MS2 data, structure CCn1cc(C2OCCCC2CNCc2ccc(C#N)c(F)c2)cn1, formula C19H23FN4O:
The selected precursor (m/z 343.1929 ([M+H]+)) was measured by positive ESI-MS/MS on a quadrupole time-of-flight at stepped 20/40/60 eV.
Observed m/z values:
80.0494 ... 2 / 81.0449 ... 5 / 97.0762 ... 5 / 107.0294 ... 8 / 107.0606 ... 2 /
108.0811 ... 3 / 109.0765 ... 9 / 121.0765 ... 2 / 134.0406 ... 94 / 135.0924 ... 6 /
149.1080 ... 3 / 163.0672 ... 20 / 163.1234 ... 3 / 181.1344 ... 100 / 343.1938 ... 33
CCS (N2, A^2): 175.3
